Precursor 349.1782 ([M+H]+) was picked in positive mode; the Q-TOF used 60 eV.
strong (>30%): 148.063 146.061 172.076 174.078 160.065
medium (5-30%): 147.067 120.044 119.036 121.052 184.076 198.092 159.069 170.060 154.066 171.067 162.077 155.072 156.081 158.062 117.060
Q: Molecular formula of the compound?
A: C19H20N6O
Q: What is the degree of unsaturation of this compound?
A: 13
Q: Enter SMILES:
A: COc1ccc2[nH]cc(C3CCN(c4ncnc5[nH]ncc45)CC3)c2c1
